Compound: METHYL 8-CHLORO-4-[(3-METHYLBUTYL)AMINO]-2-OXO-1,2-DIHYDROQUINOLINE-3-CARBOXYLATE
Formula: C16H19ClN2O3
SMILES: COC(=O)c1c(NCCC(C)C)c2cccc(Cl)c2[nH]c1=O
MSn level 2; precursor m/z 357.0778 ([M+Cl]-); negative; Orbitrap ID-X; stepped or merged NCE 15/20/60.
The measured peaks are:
232.004, 18; 261.079, 36; 289.074, 36; 321.100, 100
